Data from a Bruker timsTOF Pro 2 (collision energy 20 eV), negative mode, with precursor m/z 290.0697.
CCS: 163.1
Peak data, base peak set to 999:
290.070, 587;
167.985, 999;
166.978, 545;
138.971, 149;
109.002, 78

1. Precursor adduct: [M-H]-
2. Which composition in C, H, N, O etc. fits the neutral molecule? C10H12F3N5S
3. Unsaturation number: 6
4. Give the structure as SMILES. Cc1nn(C)c(C)c1CNc1nnc(C(F)(F)F)s1
